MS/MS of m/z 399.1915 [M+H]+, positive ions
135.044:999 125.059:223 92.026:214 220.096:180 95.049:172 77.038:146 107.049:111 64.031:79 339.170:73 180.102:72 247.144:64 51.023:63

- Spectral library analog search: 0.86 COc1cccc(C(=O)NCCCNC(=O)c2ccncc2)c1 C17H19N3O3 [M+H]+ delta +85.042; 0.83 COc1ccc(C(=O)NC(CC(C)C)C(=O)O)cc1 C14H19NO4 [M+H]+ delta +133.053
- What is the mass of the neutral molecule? 398.1842
- Formulas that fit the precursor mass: C22H26N2O5 (+0.1 ppm), C22H32ClFOS (-1.1 ppm), C12H27FN8O4S (-4.5 ppm); 47 CHNOPSFCl formulas within 5 ppm
- Which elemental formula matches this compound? C22H26N2O5
- What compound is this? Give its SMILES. COC(=O)C(Cc1ccccc1)NC(=O)CCCNC(=O)c1cccc(OC)c1
- Which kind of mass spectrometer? Orbitrap ID-X, MSn scans merged into one pseudo-MS2
- Which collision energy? stepped or merged NCE 20/30/40/60
